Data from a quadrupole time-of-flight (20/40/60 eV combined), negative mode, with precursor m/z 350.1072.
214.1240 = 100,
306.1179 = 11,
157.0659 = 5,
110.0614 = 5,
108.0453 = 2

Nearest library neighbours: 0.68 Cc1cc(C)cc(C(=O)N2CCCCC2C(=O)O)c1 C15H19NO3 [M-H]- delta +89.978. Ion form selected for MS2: [M-H]-. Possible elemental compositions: C17H21NO5S (+1.2 ppm), C12H22ClF4N3S (-4.1 ppm), C9H20ClF2N5O5 (+6.8 ppm), C16H22N3O2PS (-7.3 ppm), C10H22FNO11 (-9.1 ppm); 79 CHNOPSFCl formulas within 10 ppm. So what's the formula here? C17H21NO5S. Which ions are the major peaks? 306.1179 C16H20NO3S-; 214.1240 C14H16NO-; 157.0659 C11H9O-. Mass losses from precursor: CO2 (carbon dioxide) to 306.1179. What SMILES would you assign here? O=C(O)C1CS(=O)(=O)CCN1C(=O)CC1CC(c2ccccc2)C1.
